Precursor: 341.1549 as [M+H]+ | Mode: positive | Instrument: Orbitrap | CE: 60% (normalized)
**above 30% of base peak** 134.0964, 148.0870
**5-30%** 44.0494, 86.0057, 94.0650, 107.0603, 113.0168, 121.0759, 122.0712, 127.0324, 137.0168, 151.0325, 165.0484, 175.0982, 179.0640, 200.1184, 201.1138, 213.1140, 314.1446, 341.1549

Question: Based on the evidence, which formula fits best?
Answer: C17H20N6S
Question: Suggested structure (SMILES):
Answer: Cc1cc(N2CC3CN(c4nccs4)CC3C2)n2nc(C)cc2n1
Question: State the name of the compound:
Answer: 2-(5-{2,5-dimethylpyrazolo[1,5-a]pyrimidin-7-yl}-octahydropyrrolo[3,4-c]pyrrol-2-yl)-1,3-thiazole
